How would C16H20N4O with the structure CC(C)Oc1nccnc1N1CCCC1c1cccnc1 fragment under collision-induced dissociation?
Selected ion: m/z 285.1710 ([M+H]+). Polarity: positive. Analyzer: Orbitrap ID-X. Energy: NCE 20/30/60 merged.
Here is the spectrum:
peakList = [(132.0807,100,"C9H10N+"),(285.1711,94,"C16H21N4O+"),(243.1241,55,"C13H15N4O+"),(130.0650,30,"C9H8N+"),(117.0571,28,"C8H7N+"),(164.0819,28,"C8H10N3O+"),(80.0492,25,"C5H6N+"),(115.0540,14,"C9H7+"),(147.0916,7,"C9H11N2+"),(106.0650,6,"C7H8N+"),(97.0394,5,"C4H5N2O+"),(226.0978,4,"C13H12N3O+"),(112.0504,4),(124.0504,3,"C5H6N3O+"),(174.0663,2),(120.0806,2,"C8H10N+")]
